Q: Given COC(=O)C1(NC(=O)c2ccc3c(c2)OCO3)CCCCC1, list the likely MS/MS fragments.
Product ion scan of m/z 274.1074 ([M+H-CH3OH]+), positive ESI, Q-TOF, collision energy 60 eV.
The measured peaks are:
121.0294 100 C7H5O2+
149.0250 69 C8H5O3+
65.0390 16 C5H5+
91.0185 2 C6H3O+
